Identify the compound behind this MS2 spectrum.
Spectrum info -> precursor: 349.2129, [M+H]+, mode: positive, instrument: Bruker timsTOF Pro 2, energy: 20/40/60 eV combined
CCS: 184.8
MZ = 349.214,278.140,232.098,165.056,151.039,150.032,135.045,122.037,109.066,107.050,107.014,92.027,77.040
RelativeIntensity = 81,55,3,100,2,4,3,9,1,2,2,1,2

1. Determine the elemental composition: C19H28N2O4
2. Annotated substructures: amide; methoxy; tertiary amine; benzene ring; pyrrolidine
3. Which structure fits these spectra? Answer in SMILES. COc1ccc(C(=O)N2CC(OC)CC2CN2CCCC2)c(OC)c1
4. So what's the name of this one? (2S,4S)-1-(2,4-dimethoxybenzoyl)-4-methoxy-2-[(pyrrolidin-1-yl)methyl]pyrrolidine
